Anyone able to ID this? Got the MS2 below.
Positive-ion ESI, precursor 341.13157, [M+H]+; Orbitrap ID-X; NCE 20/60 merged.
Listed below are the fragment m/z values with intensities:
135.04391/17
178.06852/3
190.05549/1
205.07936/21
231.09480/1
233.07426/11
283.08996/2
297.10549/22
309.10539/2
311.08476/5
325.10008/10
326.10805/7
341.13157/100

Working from [M+H]+: M = 341.13157 - 1.0073 = 340.1243 Da.
Elemental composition C19H20N2O2S (-0.8 ppm, RDBE 11), picked from 35 formulas within 5 ppm.
With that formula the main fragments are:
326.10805 C18H18N2O2S+, loss of a methyl radical (CH3)
325.10008 C18H17N2O2S+, loss of CH4
311.08476 C17H15N2O2S+, loss of C2H6
297.10549 C17H17N2OS+, loss of C2H4O
233.07426 C12H13N2OS+, loss of C7H8O
205.07936 C11H13N2S+, loss of C8H8O2
135.04391 C8H7O2+, loss of C11H14N2S; methylenedioxybenzyl or methoxybenzoyl
Suggested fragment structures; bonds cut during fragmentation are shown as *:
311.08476 *c1c(C)nc2sc(C(=O)c3ccc(OC)cc3)c(N)c2c1C
233.07426 *C(=O)c1sc2nc(C)c(CC)c(C)c2c1N
205.07936 *c1sc2nc(C)c(CC)c(C)c2c1N
135.04391 *C(=O)c1ccc(OC)cc1
Confirmed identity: (3-amino-5-ethyl-4,6-dimethylthieno[2,3-b]pyridin-2-yl)(4-methoxyphenyl)methanone, C19H20N2O2S, CCc1c(C)nc2sc(C(=O)c3ccc(OC)cc3)c(N)c2c1C
